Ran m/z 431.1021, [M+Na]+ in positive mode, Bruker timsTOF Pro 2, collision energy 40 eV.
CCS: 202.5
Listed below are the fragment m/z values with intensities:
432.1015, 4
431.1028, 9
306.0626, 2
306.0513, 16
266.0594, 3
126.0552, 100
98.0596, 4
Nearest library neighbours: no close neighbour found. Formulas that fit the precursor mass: C22H17FN2O5 (+1.8 ppm), C15H30Cl2O6S (-2.8 ppm), C25H17ClN4 (-3.2 ppm); 213 CHNOPSFCl formulas within 10 ppm. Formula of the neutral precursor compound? C22H17FN2O5. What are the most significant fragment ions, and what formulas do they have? 126.0552 C6H8NO2+; 98.0596 C5H8NO+. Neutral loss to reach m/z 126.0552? C16H9FNNaO3. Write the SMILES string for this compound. O=C(OCCN1C(=O)CCC1=O)c1ccccc1-c1ncc(-c2ccc(F)cc2)o1.
